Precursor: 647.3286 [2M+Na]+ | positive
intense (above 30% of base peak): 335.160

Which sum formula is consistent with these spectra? C16H20N6O. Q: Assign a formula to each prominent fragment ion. 335.160 C16H20N6NaO+. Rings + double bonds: 10. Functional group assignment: alcohol; tertiary amine; pyridine; piperidine; imidazole. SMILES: OC1(Cn2ccnn2)CCCN(Cc2cn3ccccc3n2)C1. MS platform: Bruker timsTOF Pro 2. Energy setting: 40 eV. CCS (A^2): 236.5.
